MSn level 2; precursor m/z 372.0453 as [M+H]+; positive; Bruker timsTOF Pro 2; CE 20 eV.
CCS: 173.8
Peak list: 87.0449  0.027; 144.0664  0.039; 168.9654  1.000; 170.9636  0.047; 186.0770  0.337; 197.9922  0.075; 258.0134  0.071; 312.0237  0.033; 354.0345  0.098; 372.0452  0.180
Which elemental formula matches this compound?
C15H18BrNO5
Predicted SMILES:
O=C(O)CCN(Cc1cccc(Br)c1)C(=O)C1COCCO1
Proper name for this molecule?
3-{N-[(3-bromophenyl)methyl]-1-(1,4-dioxan-2-yl)formamido}propanoic acid
